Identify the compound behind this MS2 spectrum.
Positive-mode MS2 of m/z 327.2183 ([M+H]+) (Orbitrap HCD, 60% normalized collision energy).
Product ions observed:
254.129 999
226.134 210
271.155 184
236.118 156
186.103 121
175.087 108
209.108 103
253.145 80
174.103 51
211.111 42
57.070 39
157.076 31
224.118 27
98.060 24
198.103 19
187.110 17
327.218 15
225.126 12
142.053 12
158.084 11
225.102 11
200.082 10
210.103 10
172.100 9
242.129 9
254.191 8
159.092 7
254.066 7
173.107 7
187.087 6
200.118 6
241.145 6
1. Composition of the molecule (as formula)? C19H26N4O
2. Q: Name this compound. N-tert-butyl-1-(5,7-dimethyl-1,8-naphthyridin-2-yl)pyrrolidine-3-carboxamide
3. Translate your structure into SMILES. Cc1cc(C)c2ccc(N3CCC(C(=O)NC(C)(C)C)C3)nc2n1
